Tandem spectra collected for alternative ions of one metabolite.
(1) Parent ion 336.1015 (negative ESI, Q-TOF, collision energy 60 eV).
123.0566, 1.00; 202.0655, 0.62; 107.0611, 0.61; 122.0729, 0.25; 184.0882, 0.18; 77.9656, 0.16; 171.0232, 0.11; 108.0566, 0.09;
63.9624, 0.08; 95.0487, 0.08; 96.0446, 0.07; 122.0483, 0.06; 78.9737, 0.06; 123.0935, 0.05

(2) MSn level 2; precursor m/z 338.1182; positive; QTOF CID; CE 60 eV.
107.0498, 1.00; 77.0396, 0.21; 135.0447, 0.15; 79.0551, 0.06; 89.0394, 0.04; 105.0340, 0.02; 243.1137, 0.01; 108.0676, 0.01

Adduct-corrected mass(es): 337.1088 from 336.1015 as [M-H]-; 337.1109 from 338.1182 as [M+H]+.
Which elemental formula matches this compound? C15H19N3O4S. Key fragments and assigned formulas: from the [M+H]+ precursor, 135.0447 C8H7O2+; 107.0498 C7H7O+; 89.0394 C7H5+; 79.0551 C6H7+; 77.0396 C6H5+. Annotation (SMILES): CC(C)c1nc(S(=O)(=O)NCc2ccc(C(=O)O)cc2)cn1C.
